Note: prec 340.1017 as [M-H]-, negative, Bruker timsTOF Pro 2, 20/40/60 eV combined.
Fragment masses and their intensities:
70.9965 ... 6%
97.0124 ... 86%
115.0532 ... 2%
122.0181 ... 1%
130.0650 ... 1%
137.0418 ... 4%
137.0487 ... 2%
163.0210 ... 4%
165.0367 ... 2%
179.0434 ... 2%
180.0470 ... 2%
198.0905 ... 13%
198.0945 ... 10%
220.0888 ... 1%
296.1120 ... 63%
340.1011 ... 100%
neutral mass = 341.1086
precursor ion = C19H18NO3S-
formula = C19H19NO3S
rdbe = 11
groups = carboxylic acid, amide, benzene ring, thiophene
smiles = OC(=O)C1Cc2ccccc2CN1C(=O)C1CC1c1sccc1C
